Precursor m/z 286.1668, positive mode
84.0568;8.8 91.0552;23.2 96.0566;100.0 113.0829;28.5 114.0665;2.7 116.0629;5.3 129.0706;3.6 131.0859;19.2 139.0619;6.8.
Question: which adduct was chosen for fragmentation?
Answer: [M+H]+
Question: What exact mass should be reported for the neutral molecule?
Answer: 285.1590
Question: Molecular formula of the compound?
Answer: C15H19N5O
Question: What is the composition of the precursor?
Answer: C15H20N5O+
Question: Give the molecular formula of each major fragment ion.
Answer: 113.0829 C4H9N4+; 96.0566 C4H6N3+; 91.0552 C7H7+
Question: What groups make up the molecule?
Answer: urea; benzene ring
Question: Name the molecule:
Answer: 1-[(3-methyl-1H-1,2,4-triazol-5-yl)methyl]-3-{[(1S,2S)-2-phenylcyclopropyl]methyl}urea
Question: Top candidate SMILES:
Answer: Cc1n[nH]c(CNC(=O)NCC2CC2c2ccccc2)n1
Question: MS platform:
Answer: Bruker timsTOF Pro 2
Question: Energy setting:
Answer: 40 eV
Question: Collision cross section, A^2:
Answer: 167.6
